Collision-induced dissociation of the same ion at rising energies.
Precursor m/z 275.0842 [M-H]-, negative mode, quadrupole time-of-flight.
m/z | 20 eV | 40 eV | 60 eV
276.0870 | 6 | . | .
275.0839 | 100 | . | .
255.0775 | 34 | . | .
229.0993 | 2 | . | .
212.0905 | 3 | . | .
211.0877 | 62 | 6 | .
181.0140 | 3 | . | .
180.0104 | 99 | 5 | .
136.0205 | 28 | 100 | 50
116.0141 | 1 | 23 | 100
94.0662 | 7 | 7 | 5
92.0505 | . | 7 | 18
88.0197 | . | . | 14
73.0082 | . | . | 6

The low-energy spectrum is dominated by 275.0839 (C14H12FN2O3-), the high-energy spectrum by 116.0141 (C7H2NO-).
Fragments	255.0775 C14H11N2O3-, 211.0877 C13H11N2O-, 180.0104 C8H3FNO3-, 136.0205 C7H3FNO-, 116.0141 C7H2NO-, 92.0505 C6H6N-, 88.0197 C6H2N-
Formula	C14H13FN2O3
Name	4-(1-cyanocyclopentaneamido)-3-fluorobenzoic acid
Smiles	c1cc(C(=O)O)cc(F)c1NC(=O)C1(C#N)CCCC1
